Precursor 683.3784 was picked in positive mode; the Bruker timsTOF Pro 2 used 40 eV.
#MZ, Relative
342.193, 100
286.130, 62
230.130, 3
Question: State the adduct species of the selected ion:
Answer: [2M+H]+
Question: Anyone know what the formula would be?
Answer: C18H23N5O2
Question: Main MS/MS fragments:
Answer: 342.193 C18H24N5O2+, 286.130 C14H16N5O2+
Question: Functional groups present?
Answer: amide, benzene ring, pyrrolidine
Question: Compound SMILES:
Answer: CC(C)(C)n1cc(C(=O)Nc2ccc(C(=O)N3CCCC3)cc2)nn1
Question: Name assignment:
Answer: 1-tert-butyl-N-[4-(pyrrolidine-1-carbonyl)phenyl]-1H-1,2,3-triazole-4-carboxamide
